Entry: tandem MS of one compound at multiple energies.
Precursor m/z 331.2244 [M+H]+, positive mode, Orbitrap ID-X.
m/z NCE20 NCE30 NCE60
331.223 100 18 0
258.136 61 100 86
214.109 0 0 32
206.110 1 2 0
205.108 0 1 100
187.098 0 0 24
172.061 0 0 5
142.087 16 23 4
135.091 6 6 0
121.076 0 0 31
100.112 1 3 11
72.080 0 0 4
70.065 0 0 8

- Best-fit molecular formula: C17H26N6O
- Annotation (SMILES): C1CCN(c2cc(C(=O)NCCN(CC)CC)nc3ccnn23)C1
- Name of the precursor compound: N-[2-(DIETHYLAMINO)ETHYL]-7-(PYRROLIDIN-1-YL)PYRAZOLO[1,5-A]PYRIMIDINE-5-CARBOXAMIDE
